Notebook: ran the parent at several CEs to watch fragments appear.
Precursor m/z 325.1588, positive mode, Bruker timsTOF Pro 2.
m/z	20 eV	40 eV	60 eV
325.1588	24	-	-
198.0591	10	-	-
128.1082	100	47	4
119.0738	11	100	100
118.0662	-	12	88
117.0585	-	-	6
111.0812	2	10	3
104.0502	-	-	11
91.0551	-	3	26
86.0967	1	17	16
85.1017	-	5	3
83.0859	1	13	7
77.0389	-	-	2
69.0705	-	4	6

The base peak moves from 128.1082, C7H14NO+, at the lowest energy to 119.0738, C8H9N+, at the highest.
Give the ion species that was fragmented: [M+H]+. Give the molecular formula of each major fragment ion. 128.1082 C7H14NO+; 119.0738 C8H9N+; 118.0662 C8H8N+; 111.0812 C7H11O+; 91.0551 C7H7+; 86.0967 C5H12N+; 83.0859 C6H11+. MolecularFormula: C16H24N2O3S. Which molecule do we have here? 3-cyclopropyl-N-[1-(2-methanesulfonamidophenyl)ethyl]butanamide. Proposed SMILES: CC(NC(=O)CC(C)C1CC1)c1ccccc1NS(C)(=O)=O.
